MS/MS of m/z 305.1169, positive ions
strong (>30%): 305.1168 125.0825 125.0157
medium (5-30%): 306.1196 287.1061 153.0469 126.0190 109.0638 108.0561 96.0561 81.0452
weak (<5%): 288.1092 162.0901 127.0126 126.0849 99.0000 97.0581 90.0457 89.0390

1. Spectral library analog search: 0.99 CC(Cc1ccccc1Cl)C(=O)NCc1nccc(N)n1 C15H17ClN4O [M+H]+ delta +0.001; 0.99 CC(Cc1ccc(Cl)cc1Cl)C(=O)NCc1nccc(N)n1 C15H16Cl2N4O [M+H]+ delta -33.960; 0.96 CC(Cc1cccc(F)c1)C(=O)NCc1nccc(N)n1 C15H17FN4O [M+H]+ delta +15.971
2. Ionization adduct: [M+H]+
3. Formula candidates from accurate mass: C7H19Cl2FN8 (+0.8 ppm), C15H17ClN4O (+1.8 ppm), C9H21FN2O6S (-2.7 ppm); 53 CHNOPSFCl formulas within 10 ppm
4. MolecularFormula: C15H17ClN4O
5. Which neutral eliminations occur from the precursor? H2O (water) to 287.1061
6. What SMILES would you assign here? c1(N)ccnc(CNC(=O)C(C)Cc2ccc(Cl)cc2)n1
7. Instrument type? Bruker timsTOF Pro 2
8. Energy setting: stepped 20/40/60 eV
9. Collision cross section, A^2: 164.7
